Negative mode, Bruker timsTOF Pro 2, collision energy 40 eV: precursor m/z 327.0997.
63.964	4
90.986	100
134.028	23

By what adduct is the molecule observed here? [M-H]-. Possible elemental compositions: C12H19F3N2O3S (+0.4 ppm), C17H22ClFOS (+1.8 ppm), C16H22FO2PS (+2.3 ppm); 67 CHNOPSFCl formulas within 10 ppm. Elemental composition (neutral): C12H19F3N2O3S. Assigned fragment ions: 134.028 C4H8NO2S-, 90.986 C2H3O2S-, 63.964 O2S-. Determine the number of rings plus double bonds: 3. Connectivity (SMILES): FC(F)(F)C1(NC(=O)C2CCN(C)S2(=O)=O)CCCCC1.
